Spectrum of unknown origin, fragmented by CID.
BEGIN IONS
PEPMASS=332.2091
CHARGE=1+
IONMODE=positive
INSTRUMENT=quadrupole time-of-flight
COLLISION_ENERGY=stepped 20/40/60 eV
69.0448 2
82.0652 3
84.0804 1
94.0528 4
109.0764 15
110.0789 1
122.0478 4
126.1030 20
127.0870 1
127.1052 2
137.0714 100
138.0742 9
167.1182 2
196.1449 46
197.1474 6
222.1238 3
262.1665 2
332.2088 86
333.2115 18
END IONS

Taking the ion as [M+H]+, the neutral mass is 332.2091 - 1.0073 = 331.2018 Da.
How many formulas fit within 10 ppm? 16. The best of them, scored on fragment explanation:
C14H26FN5O3 -0.4 ppm, 86%
C15H30N3O3P -2.0 ppm, 86%
C17H25N5O2 +3.0 ppm, 85%
C12H26ClN9 +5.6 ppm, 85%
C12H23F2N9 -7.9 ppm, 83%
Although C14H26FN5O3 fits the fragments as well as C17H25N5O2 does, the formula is C17H25N5O2 (+3.0 ppm, RDBE 8).
Annotated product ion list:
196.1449 C10H18N3O+, loss of C7H8N2O
137.0714 C7H9N2O+, loss of C10H17N3O
126.1030 C6H12N3+, loss of C11H14N2O2
109.0764 C6H9N2+, loss of C11H17N3O2
94.0528 C5H6N2+, loss of C12H20N3O2
Q: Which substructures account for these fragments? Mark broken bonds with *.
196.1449 *N1CCCC(c2noc(C(C)C)n2)C1
137.0714 *C(=O)c1c[nH]c(C(C)C)n1
109.0764 *c1c[nH]c(C(C)C)n1
Formula C17H25N5O2 - structure CC(C)c1nc(C(=O)N2CCCC(c3noc(C(C)C)n3)C2)c[nH]1.
